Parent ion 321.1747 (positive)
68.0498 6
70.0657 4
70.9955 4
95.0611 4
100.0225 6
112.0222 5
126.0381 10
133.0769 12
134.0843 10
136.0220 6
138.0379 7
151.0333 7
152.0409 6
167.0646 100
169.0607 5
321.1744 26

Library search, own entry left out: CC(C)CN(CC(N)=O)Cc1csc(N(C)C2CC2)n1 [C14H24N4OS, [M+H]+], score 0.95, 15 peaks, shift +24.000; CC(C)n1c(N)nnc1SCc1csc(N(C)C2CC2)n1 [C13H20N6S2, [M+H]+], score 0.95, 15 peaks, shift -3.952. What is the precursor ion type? [M+H]+. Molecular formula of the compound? C16H24N4OS. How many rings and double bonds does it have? 7. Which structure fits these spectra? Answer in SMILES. CN(c1nc(CN2CC(=O)NC3CCCCC32)cs1)C1CC1. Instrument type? Bruker timsTOF Pro 2. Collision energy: stepped 20/40/60 eV. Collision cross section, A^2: 176.3.
